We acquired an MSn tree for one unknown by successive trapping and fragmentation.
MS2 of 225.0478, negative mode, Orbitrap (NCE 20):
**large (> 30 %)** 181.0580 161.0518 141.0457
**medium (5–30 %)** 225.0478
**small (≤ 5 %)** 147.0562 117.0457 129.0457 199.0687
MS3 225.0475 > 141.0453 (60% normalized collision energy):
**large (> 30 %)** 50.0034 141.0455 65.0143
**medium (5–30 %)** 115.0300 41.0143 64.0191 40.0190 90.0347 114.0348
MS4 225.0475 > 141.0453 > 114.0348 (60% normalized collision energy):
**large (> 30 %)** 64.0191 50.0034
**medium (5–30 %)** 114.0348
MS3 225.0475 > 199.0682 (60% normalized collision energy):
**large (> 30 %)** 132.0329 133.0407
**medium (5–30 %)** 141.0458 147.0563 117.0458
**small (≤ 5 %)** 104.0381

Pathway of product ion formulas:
C10H7F2N2O2- -(CH2F2O2)-> C9H5N2- -(CHN)-> C8H4N-
Adduct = [M-H]-
Formula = C10H8F2N2O2
Smiles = Cn1c(C(F)(F)C(=O)O)nc2ccccc21
